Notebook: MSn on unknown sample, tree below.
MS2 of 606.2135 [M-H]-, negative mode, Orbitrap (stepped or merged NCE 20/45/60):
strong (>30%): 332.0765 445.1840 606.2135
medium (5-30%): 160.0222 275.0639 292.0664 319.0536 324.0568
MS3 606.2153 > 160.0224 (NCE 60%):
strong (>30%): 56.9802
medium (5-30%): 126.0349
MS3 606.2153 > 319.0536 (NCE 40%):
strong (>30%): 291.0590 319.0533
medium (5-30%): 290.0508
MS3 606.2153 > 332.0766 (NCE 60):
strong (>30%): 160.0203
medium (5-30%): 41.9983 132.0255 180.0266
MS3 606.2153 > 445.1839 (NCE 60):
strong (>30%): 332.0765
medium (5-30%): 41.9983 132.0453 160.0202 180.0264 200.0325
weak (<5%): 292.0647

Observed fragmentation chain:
C32H31F3N5O2S- -(C23H25F3N4O2)-> C9H6NS-
C32H31F3N5O2S- -(C14H20F3N3)-> C18H11N2O2S-
Which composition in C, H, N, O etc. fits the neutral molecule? C32H32F3N5O2S. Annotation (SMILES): CCN1CCN(Cc2ccc(NC(=O)c3ccc(C)c(NC(=O)c4cncc(-c5cccs5)c4)c3)cc2C(F)(F)F)CC1. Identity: ALW-II-41-27.
